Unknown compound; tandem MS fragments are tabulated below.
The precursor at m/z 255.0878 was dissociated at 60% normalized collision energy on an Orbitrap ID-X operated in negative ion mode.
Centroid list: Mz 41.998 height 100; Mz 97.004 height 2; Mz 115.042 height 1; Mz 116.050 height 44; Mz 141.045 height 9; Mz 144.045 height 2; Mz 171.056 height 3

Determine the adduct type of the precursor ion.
[M-H]-
Monoisotopic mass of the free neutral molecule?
256.0960
Molecular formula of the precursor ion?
C13H11N4O2-
Main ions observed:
141.045 C9H5N2-; 116.050 C8H6N-; 41.998 CNO-
Annotation, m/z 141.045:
C9H5N2-
Which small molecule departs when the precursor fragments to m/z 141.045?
C4H6N2O2
Can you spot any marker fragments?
41.998 = cyanate
Which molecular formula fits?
C13H12N4O2
Unsaturation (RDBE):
10
Groups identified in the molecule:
amide; benzene ring; indole
Proposed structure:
Cc1noc(CNC(=O)c2cc3ccccc3[nH]2)n1
